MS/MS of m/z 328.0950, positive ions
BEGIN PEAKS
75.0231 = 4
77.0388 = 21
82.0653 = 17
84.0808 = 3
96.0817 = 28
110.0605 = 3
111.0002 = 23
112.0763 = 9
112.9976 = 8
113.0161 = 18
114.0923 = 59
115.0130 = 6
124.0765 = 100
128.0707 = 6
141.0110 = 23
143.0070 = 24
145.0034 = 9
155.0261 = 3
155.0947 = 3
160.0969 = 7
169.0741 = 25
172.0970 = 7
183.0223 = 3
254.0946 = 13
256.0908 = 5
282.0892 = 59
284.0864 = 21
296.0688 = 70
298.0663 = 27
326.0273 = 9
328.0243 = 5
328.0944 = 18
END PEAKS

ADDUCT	[M+H]+
NEUTRAL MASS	327.0874
FORMULA	C15H18ClNO5
FRAGMENTS	296.0688 C14H15ClNO4+; 282.0892 C14H17ClNO3+; 124.0765 C7H10NO+
SMILES	COCC1(C(=O)O)CCCN1C(=O)COc1ccccc1Cl
INSTRUMENT	Bruker timsTOF Pro 2
COLLISION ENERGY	stepped 20/40/60 eV
CCS	168.5
